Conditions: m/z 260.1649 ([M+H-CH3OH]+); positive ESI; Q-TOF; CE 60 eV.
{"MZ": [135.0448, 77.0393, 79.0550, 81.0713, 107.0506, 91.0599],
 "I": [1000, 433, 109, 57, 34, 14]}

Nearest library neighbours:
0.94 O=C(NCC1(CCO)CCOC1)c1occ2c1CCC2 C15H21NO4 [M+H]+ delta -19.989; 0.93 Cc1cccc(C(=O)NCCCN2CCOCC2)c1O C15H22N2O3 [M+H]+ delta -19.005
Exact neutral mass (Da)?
291.1834
Formula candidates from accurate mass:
C17H25NO3 (+1.4 ppm), C11H26N5O2P (+4.9 ppm), C15H22FN5 (-7.2 ppm); 9 CHNOPSFCl formulas within 10 ppm
Q: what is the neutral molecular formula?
C17H25NO3
Suggested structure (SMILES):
COC1CCC(C)(CNC(=O)c2occ3c2CCC3)CC1
